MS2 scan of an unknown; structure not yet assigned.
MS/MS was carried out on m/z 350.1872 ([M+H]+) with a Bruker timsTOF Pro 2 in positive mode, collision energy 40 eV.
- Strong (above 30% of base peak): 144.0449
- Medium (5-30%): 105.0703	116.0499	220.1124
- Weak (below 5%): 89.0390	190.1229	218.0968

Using [M+H]+, the arithmetic 350.1872 - 1.0073 gives 349.1799 Da for M.
A 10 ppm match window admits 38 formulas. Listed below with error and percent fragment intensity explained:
C21H23N3O2 +2.6 ppm, 100%
C14H20FN9O +7.0 ppm, 100%
C18H27N3O2S -7.1 ppm, 100%
Parsimony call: C21H23N3O2 (+2.6 ppm, RDBE 12) beats C14H20FN9O, which covers the fragments equally but needs more heteroatom kinds.
Top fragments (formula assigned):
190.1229 C12H16NO+, loss of C9H8N2O
144.0449 C9H6NO+, loss of C12H18N2O
116.0499 C8H6N+, loss of C13H18N2O2
105.0703 C8H9+, loss of C13H15N3O2
Putative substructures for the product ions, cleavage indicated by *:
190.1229 *Cc1ccccc1CN1CCC(O)C1
144.0449 *C(=O)c1cccc2[nH]ccc12
116.0499 *c1cccc2[nH]ccc12
105.0703 *Cc1ccccc1C*
Formula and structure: C21H23N3O2; O=C(NCc1ccccc1CN1CCC(O)C1)c1cccc2[nH]ccc12
